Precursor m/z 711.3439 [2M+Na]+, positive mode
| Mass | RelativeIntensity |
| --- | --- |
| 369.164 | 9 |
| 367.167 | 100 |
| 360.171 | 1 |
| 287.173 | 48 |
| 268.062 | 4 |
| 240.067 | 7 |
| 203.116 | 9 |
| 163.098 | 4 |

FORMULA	C16H28N2O4S
GROUPS	amide, sulfone, piperidine
SMILES	CC(NC(=O)C1(S(C)(=O)=O)CCCC1)C(=O)N1CCCCC1C
INSTRUMENT	Bruker timsTOF Pro 2
COLLISION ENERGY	60 eV
CCS	259.5
